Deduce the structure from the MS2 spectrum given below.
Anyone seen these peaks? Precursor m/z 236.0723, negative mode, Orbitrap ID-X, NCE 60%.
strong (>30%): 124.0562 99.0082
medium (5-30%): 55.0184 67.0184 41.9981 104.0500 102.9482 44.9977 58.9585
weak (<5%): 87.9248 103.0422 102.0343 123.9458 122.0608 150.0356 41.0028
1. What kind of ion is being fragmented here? [M-H]-
2. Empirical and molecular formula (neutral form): C12H12FNO3
3. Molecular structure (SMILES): Cc1ccc(N2CC(C(=O)O)CC2=O)cc1F
